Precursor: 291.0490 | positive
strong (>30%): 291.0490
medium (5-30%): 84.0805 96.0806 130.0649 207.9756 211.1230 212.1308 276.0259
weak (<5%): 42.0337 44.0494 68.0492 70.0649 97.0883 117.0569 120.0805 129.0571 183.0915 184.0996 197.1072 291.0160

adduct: [M+H-H2O]+
formula: C14H17BrN2O
fragments: 212.1308 C14H16N2+; 207.9756 C9H7BrN+; 130.0649 C9H8N+; 96.0806 C6H10N+; 84.0805 C5H10N+
diagnostic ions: 130.0649 = indolylmethyl (quinolinium)
smiles: CN1CCCC1C(O)c1c[nH]c2ccc(Br)cc12
instrument: Orbitrap ID-X, MSn scans merged into one pseudo-MS2
collision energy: NCE 20/40/45/60 merged
